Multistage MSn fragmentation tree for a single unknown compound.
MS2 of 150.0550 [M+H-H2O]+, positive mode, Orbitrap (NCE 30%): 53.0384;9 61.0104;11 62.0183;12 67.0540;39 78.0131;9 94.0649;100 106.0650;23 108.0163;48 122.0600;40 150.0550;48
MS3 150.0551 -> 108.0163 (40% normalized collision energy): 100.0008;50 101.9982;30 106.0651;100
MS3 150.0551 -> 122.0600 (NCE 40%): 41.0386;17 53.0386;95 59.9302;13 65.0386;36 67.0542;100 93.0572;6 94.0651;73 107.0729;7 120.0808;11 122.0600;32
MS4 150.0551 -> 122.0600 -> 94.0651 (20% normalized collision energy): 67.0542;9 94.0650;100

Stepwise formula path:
C8H8NO2+ -(CO)-> C7H8NO+ -(CO)-> C6H8N+
FORMULA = C8H9NO3
CLASS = Pyridine carboxaldehydes
NP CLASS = Alkaloids > Nicotinic acid alkaloids
NAME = pyridoxal
SMILES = Cc1ncc(CO)c(C=O)c1O
